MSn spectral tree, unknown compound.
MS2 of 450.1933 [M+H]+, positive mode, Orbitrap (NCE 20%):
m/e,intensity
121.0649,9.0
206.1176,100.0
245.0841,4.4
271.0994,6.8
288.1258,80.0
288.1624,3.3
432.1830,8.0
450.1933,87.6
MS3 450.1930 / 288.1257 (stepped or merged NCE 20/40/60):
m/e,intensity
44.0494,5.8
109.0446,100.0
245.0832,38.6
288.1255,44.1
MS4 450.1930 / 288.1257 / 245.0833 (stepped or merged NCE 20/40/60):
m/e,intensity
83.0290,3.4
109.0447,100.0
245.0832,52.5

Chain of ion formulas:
C24H25FN5O3+, minus C10H10O2 gives C14H15FN5O+, minus C2H5N gives C12H10FN4O+
- MolecularFormula: C24H24FN5O3
- Deduced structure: COc1ccc(CCC(=O)NCCn2ncc3c(=O)n(Cc4ccccc4F)cnc32)cc1
